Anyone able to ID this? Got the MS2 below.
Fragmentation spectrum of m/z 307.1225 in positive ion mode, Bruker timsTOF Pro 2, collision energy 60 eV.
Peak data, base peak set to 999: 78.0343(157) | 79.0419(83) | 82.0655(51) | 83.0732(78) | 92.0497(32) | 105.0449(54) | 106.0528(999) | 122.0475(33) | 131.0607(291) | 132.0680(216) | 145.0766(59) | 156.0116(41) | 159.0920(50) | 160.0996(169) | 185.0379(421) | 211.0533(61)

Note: [M+H]+ assumed; M = 307.1225 - 1.0073 = 306.1152 Da.
formula_candidates=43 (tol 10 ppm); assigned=C14H18N4O2S; error=+0.6 ppm; rdbe=8
Consistent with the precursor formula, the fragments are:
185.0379 C7H9N2O2S+, loss of C7H10N2
160.0996 C10H12N2+, loss of C4H7N2O2S
132.0680 C8H8N2+, loss of C6H11N2O2S
131.0607 C8H7N2+, loss of C6H12N2O2S
106.0528 C6H6N2+, loss of C8H13N2O2S
79.0419 C5H5N+, loss of C9H14N3O2S
78.0343 C5H4N+, loss of C9H15N3O2S
The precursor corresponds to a C14H18N4O2S species with structure CS(=O)(=O)c1ccc(N2CCC(n3ccnc3)CC2)nc1.
